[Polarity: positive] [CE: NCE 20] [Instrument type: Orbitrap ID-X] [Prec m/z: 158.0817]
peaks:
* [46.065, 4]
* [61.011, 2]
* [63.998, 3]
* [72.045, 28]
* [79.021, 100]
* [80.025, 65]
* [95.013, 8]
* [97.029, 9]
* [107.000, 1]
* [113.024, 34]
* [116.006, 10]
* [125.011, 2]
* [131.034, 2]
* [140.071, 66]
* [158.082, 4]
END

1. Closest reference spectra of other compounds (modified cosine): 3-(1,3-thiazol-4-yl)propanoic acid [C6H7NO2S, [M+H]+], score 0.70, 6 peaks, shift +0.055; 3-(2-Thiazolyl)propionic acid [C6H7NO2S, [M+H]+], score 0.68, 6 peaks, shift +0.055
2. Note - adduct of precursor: [M+H]+
3. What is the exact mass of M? 157.0739
4. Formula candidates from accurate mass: C7H11NO3 (+3.4 ppm)
5. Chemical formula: C7H11NO3
6. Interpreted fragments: 140.071 C7H10NO2+; 113.024 C5H5O3+; 97.029 C5H5O2+; 95.013 C5H3O2+; 72.045 C3H6NO+; 46.065 C2H8N+
7. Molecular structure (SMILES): CN(C)C(=O)C1(C(=O)O)CC1
